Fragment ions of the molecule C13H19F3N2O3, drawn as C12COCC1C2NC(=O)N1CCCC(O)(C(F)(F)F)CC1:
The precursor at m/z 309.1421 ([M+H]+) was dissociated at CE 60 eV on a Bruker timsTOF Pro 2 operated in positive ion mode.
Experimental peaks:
mz_array <- c(77.0205, 77.0398, 83.0303, 85.0453, 103.0364, 109.0456, 127.0362, 129.0517)
intensity_array <- c(17, 18, 16, 16, 17, 100, 47, 18)
ann <- c("C3H3F2+", NA, NA, NA, "C5H5F2+", "C4H7F2O+", "C4H6F3O+", "C4H8F3O+")
CCS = 167.5
